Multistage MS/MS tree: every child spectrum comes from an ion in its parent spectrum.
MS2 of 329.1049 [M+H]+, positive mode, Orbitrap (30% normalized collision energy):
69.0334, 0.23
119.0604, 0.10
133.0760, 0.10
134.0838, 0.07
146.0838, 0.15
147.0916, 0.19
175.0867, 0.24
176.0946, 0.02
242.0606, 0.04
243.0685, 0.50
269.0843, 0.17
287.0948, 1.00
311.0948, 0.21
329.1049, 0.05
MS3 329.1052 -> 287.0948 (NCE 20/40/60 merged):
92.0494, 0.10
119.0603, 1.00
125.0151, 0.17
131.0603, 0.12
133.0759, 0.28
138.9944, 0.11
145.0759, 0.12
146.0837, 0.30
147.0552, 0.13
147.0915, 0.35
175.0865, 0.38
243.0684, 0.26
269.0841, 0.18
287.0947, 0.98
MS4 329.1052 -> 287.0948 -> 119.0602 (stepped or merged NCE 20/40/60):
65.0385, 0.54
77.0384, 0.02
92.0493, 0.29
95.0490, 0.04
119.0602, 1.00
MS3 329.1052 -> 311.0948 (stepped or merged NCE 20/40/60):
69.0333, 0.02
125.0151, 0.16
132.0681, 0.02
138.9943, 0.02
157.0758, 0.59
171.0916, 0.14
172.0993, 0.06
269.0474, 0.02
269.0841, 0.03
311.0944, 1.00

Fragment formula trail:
C18H18ClN2O2+ -(C2H2O)-> C16H16ClN2O+ -(C9H9ClO)-> C7H7N2+
C18H18ClN2O2+ -(H2O)-> C18H16ClN2O+
{"formula": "C18H17ClN2O2", "smiles": "CC1CC(=O)Nc2ccccc2N1C(=O)Cc1ccc(Cl)cc1"}
